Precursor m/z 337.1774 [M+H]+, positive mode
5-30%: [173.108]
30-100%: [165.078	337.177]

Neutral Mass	336.1699
Candidate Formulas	C18H20N6O (+0.8 ppm), C14H25FN2O6 (+1.4 ppm), C16H25N4O2P (-4.1 ppm), C13H26FN4O3P (-7.5 ppm), C15H24N6OS (-9.2 ppm); 42 CHNOPSFCl formulas within 10 ppm
Formula	C18H20N6O
Smiles	CN(C)c1ncc(NC(=O)N2CCc3c(CC#N)cccc3C2)cn1
Name	5-(cyanomethyl)-N-[2-(dimethylamino)pyrimidin-5-yl]-1,2,3,4-tetrahydroisoquinoline-2-carboxamide
Instrument	Bruker timsTOF Pro 2
Collision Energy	20 eV
Ccs	179.7
